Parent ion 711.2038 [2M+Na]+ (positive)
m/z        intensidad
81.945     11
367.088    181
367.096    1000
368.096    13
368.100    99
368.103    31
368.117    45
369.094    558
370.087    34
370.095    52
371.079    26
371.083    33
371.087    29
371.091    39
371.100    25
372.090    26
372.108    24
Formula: C16H22Cl2N2O2
Instrument: Bruker timsTOF Pro 2
Collision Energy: 40 eV
